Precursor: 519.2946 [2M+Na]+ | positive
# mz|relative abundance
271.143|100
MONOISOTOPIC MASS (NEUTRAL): 248.1525
What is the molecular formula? C14H20N2O2
Any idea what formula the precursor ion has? C28H40N4NaO4+
Which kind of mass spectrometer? Bruker timsTOF Pro 2
Energy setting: 20 eV
Collision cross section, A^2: 231.8
